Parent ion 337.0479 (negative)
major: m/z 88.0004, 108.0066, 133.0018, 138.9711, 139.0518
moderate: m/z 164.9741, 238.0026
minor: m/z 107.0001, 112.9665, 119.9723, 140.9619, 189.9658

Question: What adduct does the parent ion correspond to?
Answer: [M-H]-
Question: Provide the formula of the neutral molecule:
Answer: C12H13F3N2O4S
Question: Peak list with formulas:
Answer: 238.0026 C7H5F3N2O2S-; 189.9658 C5F2N2O2S-; 164.9741 C4F3N2S-
Question: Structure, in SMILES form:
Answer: CCOC(=O)c1nc(NC(=O)C2CCCO2)sc1C(F)(F)F
Question: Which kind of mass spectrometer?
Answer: Bruker timsTOF Pro 2
Question: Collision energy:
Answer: 60 eV
Question: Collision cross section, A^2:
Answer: 172.7
